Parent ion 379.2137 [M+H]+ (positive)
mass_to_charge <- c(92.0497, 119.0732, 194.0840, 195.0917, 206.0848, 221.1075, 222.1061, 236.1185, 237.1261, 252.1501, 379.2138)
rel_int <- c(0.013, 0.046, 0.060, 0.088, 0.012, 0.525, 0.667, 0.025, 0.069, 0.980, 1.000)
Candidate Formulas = C22H26N4O2 (+2.2 ppm), C14H30N6O4S (+4.0 ppm), C19H30N4O2S (-6.7 ppm), C13H29F3N4O5 (-6.8 ppm); 52 CHNOPSFCl formulas within 10 ppm
Formula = C22H26N4O2
Precursor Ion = C22H27N4O2+
Fragments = 252.1501 C16H18N3+; 221.1075 C15H13N2+; 195.0917 C13H11N2+
Smiles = CC(c1ccc(-n2cnc3ccccc32)cc1)N(C)C(=O)NC1CCOCC1
Instrument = Bruker timsTOF Pro 2
Collision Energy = 20/40/60 eV combined
Ccs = 206.7
